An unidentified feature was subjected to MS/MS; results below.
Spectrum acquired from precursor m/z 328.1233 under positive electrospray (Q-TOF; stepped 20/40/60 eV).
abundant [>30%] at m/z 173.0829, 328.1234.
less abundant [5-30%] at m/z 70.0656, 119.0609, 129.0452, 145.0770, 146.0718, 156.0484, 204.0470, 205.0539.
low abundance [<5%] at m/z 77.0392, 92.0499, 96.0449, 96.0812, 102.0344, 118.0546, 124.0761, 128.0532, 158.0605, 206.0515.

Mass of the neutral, [M+H]+ basis: 328.1233 - 1.0073 = 327.1160 Da
50 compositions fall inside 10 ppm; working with C16H17N5OS (+2.0 ppm; RDBE 11).
Formulas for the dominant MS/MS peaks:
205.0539 C9H9N4S+, loss of C7H9NO
173.0829 C9H9N4+, loss of C7H9NOS
156.0484 C7H10NOS+, loss of C9H8N4
128.0532 C6H10NS+, loss of C10H8N4O
92.0499 C6H6N+, loss of C10H12N4OS
70.0656 C4H8N+, loss of C12H10N4OS; pyrrolinium (proline/pyrrolidine immonium)
Everything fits Cn1c2ccccc2n2c(SC3CCN(C4CC4)C3=O)nnc12, a C16H17N5OS molecule.
